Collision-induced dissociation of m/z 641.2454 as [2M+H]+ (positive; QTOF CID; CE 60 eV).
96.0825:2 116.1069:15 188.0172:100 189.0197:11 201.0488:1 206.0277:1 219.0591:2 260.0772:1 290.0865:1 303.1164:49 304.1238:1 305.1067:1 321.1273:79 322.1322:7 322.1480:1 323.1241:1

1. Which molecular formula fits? C16H20N2O3S
2. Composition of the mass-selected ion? C32H41N4O6S2+
3. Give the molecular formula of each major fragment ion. 303.1164 C16H19N2O2S+; 188.0172 C10H6NOS+; 116.1069 C6H14NO+
4. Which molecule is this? N-[3-hydroxy-2-(hydroxymethyl)-2-methylpropyl]-N-methyl-5-(pyridin-3-yl)thiophene-2-carboxamide
5. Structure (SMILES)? CN(CC(C)(CO)CO)C(=O)c1ccc(-c2cccnc2)s1
